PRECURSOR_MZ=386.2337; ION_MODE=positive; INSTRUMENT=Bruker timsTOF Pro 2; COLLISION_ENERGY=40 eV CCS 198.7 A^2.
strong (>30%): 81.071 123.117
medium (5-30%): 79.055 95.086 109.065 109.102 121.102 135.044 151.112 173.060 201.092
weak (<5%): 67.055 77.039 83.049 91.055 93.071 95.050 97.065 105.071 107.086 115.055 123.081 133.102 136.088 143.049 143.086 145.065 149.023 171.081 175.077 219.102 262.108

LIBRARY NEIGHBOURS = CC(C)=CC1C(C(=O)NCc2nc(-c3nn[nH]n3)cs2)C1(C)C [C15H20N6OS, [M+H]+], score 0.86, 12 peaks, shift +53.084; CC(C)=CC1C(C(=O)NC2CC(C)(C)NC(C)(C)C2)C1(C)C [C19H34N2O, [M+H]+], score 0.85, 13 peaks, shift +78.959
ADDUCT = [M+H]+
CANDIDATE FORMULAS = C23H31NO4 (+2.9 ppm), C21H28FN5O (-3.5 ppm), C18H37F2NOS2 (-5.3 ppm); 43 CHNOPSFCl formulas within 10 ppm
FORMULA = C23H31NO4
PRECURSOR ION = C23H32NO4+
RDBE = 9
SMILES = C1Oc2ccc(C3(CNC(=O)C4C(C=C(C)C)C4(C)C)CCOCC3)cc2O1
